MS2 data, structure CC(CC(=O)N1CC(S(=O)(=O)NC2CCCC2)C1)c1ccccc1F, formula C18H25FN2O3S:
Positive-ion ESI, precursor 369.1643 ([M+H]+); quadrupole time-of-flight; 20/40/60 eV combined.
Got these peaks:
HIGH, 30-100% at m/z 123.062 [C8H8F+]	205.102	369.165 [C18H26FN2O3S+].
MID, 5-30% at m/z 98.097 [C6H12N+]	103.055	109.046 [C7H6F+]	112.113	124.113	137.039	141.140.
LOW, 0-5% at m/z 77.040	301.102 [C13H18FN2O3S+]	305.203.
CCS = 189.7
